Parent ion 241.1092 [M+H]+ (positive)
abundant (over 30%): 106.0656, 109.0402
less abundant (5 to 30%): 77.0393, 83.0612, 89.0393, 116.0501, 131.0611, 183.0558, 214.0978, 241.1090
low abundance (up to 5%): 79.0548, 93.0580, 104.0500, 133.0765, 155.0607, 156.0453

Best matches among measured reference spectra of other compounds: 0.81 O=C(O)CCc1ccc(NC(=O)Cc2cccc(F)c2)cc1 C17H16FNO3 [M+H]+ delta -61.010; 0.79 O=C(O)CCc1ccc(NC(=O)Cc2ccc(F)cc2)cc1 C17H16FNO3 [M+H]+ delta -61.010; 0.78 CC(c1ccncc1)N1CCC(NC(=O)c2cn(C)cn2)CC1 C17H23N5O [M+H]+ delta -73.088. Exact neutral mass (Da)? 240.1011. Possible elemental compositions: C10H13FN4O2 (-1.4 ppm), C5H14ClFN8 (+2.2 ppm), C13H12N4O (+3.4 ppm), C13H20S2 (+5.3 ppm); 15 CHNOPSFCl formulas within 10 ppm. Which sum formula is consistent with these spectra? C13H12N4O. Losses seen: CHN (hydrogen cyanide) to 214.0978. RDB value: 10. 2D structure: C(=O)(Nc1ccc(CC#N)cc1)c1cn[nH]c1C. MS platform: Bruker timsTOF Pro 2. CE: stepped 20/40/60 eV.
